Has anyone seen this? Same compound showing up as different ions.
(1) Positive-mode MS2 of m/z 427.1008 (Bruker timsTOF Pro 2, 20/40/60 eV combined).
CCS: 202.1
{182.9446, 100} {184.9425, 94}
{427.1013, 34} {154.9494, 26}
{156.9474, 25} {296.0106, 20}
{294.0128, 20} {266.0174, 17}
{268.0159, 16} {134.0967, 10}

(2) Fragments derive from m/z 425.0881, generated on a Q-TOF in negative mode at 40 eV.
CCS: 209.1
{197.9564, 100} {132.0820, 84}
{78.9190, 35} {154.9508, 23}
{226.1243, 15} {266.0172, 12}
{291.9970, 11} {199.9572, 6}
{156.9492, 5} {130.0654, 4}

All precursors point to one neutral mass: 426.0935 from 427.1008 as [M+H]+, 426.0954 from 425.0881 as [M-H]-.
Formula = C22H23BrN2O2
Fragments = from the [M+H]+ precursor, 294.0128 C13H13BrNO2+; 266.0174 C12H13BrNO+; 182.9446 C7H4BrO+; 154.9494 C6H4Br+; 134.0967 C9H12N+
Smiles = O=C(Nc1ccc2c(c1)CCC2)C1CCN(C(=O)c2ccc(Br)cc2)CC1
